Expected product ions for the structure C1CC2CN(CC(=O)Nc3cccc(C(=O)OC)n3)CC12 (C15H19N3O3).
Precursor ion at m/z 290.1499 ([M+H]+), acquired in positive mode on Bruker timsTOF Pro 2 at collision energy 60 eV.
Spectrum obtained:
| m/z (Th) | Rel. Int. | label |
| ---: | ---: | ---: |
| 110.097 | 1.000 | C7H12N+ |
| 81.070 | 0.767 | C6H9+ |
| 79.055 | 0.574 | C6H7+ |
| 105.045 | 0.367 | C6H5N2+ |
| 77.039 | 0.120 | C6H5+ |
| 78.034 | 0.099 | C5H4N+ |
| 93.045 | 0.075 | C5H5N2+ |
| 82.066 | 0.026 | C5H8N+ |
| 80.050 | 0.022 | C5H6N+ |
CCS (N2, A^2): 161.8
